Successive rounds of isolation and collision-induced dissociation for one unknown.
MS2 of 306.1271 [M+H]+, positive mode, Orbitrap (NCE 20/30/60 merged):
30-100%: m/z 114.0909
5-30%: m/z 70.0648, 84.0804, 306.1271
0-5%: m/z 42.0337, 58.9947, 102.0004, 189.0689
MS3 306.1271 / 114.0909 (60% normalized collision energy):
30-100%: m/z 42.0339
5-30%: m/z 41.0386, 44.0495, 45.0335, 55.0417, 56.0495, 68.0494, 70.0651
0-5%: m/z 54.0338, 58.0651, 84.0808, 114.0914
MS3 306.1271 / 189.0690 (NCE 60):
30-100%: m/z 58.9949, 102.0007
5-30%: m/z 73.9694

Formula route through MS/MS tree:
C15H20N3O2S+, minus C9H8N2OS gives C6H12NO+
Which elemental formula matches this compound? C15H19N3O2S
Compound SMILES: n1nc(SCCN2CCOCC2)oc1-c1ccc(C)cc1
